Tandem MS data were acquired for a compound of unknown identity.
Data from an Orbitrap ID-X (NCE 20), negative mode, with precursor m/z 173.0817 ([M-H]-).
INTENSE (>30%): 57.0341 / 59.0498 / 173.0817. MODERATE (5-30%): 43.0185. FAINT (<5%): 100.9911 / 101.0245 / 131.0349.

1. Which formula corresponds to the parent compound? C8H14O4
2. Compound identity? 3-(propan-2-yloxy)oxolane-3-carboxylic acid
3. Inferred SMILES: C(C)(C)OC1(C(=O)O)CCOC1
